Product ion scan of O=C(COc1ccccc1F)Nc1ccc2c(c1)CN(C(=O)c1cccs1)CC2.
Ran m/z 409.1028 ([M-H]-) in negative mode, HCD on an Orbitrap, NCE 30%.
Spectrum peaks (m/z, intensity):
strong (>30%): 361.1008 [C21H17N2O2S-] 351.0966 [C20H16FN2OS-] 333.1059 [C20H17N2OS-] 111.0246 [C9H3-] 82.9955 [C4H3S-]
medium (5-30%): 305.0921 [C18H13N2O3-] 277.0968 258.0576 249.1022 [C16H13N2O-]
